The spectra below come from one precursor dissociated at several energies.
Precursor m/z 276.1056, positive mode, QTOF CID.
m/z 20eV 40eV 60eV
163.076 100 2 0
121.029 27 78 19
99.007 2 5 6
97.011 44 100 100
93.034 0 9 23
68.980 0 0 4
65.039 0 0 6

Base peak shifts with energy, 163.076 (C10H11O2+) first, then 97.011 (C5H5S+) at the top of the ramp.
Ionization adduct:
[M+H]+
Annotate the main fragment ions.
163.076 C10H11O2+, 121.029 C7H5O2+, 97.011 C5H5S+, 93.034 C6H5O+
Provide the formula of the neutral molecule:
C15H17NO2S
Which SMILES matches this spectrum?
CC(C)Oc1ccc(C(=O)NCc2cccs2)cc1
